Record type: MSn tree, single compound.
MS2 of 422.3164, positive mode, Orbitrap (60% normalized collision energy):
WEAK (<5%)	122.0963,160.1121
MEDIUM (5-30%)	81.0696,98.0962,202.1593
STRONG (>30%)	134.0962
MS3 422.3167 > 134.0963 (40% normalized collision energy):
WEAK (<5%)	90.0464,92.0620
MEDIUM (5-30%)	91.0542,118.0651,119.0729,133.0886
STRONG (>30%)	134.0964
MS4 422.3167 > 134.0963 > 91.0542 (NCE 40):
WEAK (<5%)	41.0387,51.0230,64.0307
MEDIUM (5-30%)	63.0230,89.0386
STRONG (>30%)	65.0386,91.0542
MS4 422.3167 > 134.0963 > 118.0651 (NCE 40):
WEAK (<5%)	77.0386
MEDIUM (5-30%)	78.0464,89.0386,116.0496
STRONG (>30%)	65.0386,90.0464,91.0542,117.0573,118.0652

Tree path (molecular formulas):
C27H40N3O+ -(C18H28N2O)-> C9H12N+ -(C2H5N)-> C7H7+
C27H40N3O+ -(C18H28N2O)-> C9H12N+ -(CH4)-> C8H8N+
1. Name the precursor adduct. [M+H]+
2. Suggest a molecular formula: C27H39N3O
3. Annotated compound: Nevanimibe
4. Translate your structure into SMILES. CC(C)c1cccc(C(C)C)c1NC(=O)NCC1(c2ccc(N(C)C)cc2)CCCC1
